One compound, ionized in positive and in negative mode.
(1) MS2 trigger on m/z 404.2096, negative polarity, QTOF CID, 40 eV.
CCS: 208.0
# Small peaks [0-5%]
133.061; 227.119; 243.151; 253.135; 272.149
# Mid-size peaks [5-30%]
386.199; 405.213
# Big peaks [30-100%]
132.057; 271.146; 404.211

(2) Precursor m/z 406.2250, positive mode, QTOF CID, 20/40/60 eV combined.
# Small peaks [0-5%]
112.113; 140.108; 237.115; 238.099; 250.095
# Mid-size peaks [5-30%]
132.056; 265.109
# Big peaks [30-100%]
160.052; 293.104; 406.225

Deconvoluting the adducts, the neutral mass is 405.2169 from 404.2096 as [M-H]-, 405.2177 from 406.2250 as [M+H]+.
FORMULA	C23H27N5O2
FRAGMENTS	from the [M+H]+ precursor, 293.104 C16H13N4O2+; 265.109 C15H13N4O+; 160.052 C8H6N3O+; 132.056 C7H6N3+
SMILES	CC1CC(C)CN(C(=O)c2ccc(C)c(NC(=O)c3cnc4c(cnn4C)c3)c2)C1
